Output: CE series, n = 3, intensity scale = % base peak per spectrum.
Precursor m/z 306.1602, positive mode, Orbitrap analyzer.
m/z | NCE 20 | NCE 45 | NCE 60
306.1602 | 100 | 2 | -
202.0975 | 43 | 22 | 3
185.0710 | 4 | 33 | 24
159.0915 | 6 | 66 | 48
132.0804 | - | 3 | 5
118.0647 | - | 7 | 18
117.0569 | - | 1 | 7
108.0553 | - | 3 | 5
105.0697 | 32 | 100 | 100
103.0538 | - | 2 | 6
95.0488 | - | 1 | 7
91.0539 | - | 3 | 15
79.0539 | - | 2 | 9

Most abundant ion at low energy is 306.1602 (C19H20N3O+); at high energy it is 105.0697 (C8H9+).
- Identify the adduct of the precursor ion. [M+H]+
- Annotate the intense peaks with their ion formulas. 202.0975 C11H12N3O+, 185.0710 C11H9N2O+, 159.0915 C10H11N2+, 118.0647 C8H8N+, 105.0697 C8H9+, 91.0539 C7H7+
- Which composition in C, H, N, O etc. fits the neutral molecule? C19H19N3O
- Proposed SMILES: Cc1cc(C(=O)NC(C)c2ccccc2)n(-c2ccccc2)n1
